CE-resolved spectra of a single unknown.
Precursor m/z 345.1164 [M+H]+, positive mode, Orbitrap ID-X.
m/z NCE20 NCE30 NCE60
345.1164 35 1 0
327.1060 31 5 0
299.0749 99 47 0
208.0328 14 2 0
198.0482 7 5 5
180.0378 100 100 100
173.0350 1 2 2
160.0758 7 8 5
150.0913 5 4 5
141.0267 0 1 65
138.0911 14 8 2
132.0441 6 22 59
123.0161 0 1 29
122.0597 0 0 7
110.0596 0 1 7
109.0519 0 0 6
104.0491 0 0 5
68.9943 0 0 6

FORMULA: C14H15F3N4O3
SMILES: CCOc1ccccc1NC(=O)Cn1nc(C(F)(F)F)n(C)c1=O
